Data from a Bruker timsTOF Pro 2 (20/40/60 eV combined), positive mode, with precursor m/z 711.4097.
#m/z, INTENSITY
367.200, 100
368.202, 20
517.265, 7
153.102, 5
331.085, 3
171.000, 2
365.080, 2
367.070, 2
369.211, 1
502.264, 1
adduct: [2M+Na]+
neutral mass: 344.2100
formula: C20H28N2O3
precursor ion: C40H56N4NaO6+
groups: amide, benzene ring, piperidine
smiles: NC(=O)C1CCC(C(=O)N2CCCCC2CCCc2ccccc2)O1
name: 5-[2-(3-phenylpropyl)piperidine-1-carbonyl]oxolane-2-carboxamide
